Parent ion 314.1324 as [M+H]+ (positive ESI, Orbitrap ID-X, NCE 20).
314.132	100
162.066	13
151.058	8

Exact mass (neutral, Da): 313.1249
Molecular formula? C17H19N3OS
Any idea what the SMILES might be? O=C(N1CCc2ncncc2C1)C1(c2cccs2)CCCC1
